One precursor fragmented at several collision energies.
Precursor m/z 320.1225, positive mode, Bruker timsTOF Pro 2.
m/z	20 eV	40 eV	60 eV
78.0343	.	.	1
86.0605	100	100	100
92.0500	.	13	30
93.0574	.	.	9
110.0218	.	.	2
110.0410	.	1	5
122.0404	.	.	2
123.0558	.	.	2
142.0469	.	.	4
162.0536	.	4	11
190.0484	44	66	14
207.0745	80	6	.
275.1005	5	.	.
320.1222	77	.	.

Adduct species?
[M+H]+
Molecular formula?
C13H16F3N3O3
What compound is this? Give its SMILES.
C1(C(=O)NCc2cccnc2OCC(F)(F)F)COCCN1
